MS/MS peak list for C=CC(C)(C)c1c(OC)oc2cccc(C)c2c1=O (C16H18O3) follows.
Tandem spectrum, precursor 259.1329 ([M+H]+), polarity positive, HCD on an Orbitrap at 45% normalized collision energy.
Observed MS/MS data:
>30%: 149.0596 [C9H9O2+] 203.0703 217.0861 [C13H13O3+]
5-30%: 135.0440 145.0647 [C10H9O+] 173.0600 [C11H9O2+] 188.0467 [C11H8O3+] 202.0624
<5%: 134.0361 189.0548 [C11H9O3+] 201.0544
